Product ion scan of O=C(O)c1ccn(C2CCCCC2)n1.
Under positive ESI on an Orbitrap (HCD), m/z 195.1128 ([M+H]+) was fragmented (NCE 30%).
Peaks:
55.054 59 C4H7+
83.085 64 C6H11+
95.024 100 C4H3N2O+
109.076 6 C6H9N2+
113.034 67 C4H5N2O2+
149.107 9 C9H13N2+
177.102 9 C10H13N2O+
195.113 48 C10H15N2O2+
